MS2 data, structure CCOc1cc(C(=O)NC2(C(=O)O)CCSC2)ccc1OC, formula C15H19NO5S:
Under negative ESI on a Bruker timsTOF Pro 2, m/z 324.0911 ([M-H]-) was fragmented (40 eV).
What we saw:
strong (>30%): 121.029 [C7H5O2-] 150.069 [C9H10O2-] 190.051 [C10H8NO3-] 193.087 204.066 [C11H10NO3-] 234.113 [C13H16NO3-]
medium (5-30%): 150.032 [C8H6O3-] 165.055 [C9H9O3-] 175.028 [C9H5NO3-] 178.063 [C10H10O3-] 189.043 [C10H7NO3-] 219.090 [C12H13NO3-]
weak (<5%): 107.014 119.050 [C8H7O-] 136.053 [C8H8O2-] 218.083 [C12H12NO3-]
